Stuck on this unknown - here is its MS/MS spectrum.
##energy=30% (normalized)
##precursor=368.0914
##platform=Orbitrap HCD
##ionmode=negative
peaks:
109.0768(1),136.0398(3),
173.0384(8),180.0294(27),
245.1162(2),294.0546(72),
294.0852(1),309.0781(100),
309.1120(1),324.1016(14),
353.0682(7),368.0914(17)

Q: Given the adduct [M-H]-, what is the neutral mass? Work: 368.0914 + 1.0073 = 369.0987 Da.
Mass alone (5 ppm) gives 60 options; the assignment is C15H19N3O6S, error -2.1 ppm, RDBE 8.
Consistent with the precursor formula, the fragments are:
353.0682 C14H15N3O6S-, loss of a methyl radical (CH3)
324.1016 C14H18N3O4S-, loss of carbon dioxide (CO2)
294.0546 C12H12N3O4S-, loss of C3H6O2 (methyl acetate or propionic acid)
180.0294 C8H6NO4-, loss of C7H12N2O2S
173.0384 C6H9N2O2S-, loss of C9H9NO4
136.0398 C7H6NO2-, loss of C8H12N2O4S
Our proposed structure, O=S(=O)(Nc1cc(C(=O)O)cc(OC)c1OC)c1cnn(C(C)C)c1, matches the formula C15H19N3O6S.
